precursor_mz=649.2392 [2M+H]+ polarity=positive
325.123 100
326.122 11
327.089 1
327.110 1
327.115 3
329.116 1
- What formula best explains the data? C15H20N2O4S
- How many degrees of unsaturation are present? 7
- Instrument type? Bruker timsTOF Pro 2
- Energy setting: 20 eV
- CCS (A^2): 249.1
